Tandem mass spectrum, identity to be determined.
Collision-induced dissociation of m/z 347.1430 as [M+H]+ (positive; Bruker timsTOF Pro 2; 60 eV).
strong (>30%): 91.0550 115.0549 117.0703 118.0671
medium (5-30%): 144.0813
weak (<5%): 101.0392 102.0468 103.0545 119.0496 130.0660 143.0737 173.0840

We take [M+H]+, so the intact neutral weighs 347.1430 - 1.0073 = 346.1357 Da.
Accurate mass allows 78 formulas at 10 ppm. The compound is C18H22N2O3S (+1.8 ppm, 9 rings plus double bonds).
Assign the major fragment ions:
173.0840 C11H11NO+, loss of C7H12NO2S
144.0813 C10H10N+, loss of C8H13NO3S
143.0737 C10H9N+, loss of C8H14NO3S
118.0671 C5H12NS+, loss of C13H11NO3
91.0550 C7H7+, loss of C11H16N2O3S
Each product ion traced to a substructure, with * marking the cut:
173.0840 *Cc1coc(-c2ccc(C)cc2)n1
91.0550 *c1ccc(C)cc1
What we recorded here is N-cyclopentyl-2-{[2-(4-methylphenyl)-1,3-oxazol-4-yl]methanesulfinyl}acetamide, with formula C18H22N2O3S and SMILES Cc1ccc(-c2nc(CS(=O)CC(=O)NC3CCCC3)co2)cc1.
